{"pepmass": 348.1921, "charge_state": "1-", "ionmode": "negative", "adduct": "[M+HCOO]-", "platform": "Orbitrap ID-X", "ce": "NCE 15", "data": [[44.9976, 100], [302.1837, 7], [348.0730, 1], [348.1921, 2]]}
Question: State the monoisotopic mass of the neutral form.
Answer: 303.1947
Question: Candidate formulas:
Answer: C12H26ClN7 (+0.2 ppm), C12H25F4N3O (+1.7 ppm), C17H25N3O2 (-2.6 ppm), C10H25N9S (-4.8 ppm); 5 CHNOPSFCl formulas within 5 ppm
Question: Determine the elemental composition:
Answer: C17H25N3O2
Question: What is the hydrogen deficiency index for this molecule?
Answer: 7
Question: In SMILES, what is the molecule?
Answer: Cc1cc(N2CCC(CNC(=O)C3CCOC3)CC2)ccn1
